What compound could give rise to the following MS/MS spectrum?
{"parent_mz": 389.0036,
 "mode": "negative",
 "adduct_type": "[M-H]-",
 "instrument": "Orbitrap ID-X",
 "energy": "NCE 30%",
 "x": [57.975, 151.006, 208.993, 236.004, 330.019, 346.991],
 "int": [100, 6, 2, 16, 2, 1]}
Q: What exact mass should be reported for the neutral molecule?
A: 390.0109
Q: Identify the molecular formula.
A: C17H12Cl2N4OS
Q: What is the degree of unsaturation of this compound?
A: 13
Q: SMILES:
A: O=C1CN2NC(=S)N(c3ccc(Cl)cc3)C2=CN1c1ccc(Cl)cc1
